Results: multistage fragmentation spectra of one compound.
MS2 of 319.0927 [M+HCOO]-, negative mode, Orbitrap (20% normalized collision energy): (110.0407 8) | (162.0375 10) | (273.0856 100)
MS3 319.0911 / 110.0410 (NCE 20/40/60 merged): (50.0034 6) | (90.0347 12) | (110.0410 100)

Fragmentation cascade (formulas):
C16H16FN2O2S-, minus C10H11NO2S gives C6H5FN-
Give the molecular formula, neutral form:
C15H15FN2S
Translate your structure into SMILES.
Fc1ccc(NC(=S)NC(C)c2ccccc2)cc1
